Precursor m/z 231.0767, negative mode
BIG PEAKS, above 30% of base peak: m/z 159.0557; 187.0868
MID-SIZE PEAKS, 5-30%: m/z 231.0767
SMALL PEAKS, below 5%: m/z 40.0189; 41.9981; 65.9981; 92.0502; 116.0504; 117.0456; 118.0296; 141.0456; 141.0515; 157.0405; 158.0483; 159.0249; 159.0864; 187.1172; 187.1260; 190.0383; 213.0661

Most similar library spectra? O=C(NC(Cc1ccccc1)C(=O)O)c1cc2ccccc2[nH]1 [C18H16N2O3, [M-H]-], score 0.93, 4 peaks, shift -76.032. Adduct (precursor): [M-H]-. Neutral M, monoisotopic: 232.0848. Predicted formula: C12H12N2O3. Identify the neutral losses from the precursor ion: CO2 (carbon dioxide) to 187.0868. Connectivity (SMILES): Cc1nc2ccccc2c(=O)n1C(C)C(=O)O. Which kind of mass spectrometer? Orbitrap ID-X. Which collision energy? stepped or merged NCE 15/20/60.
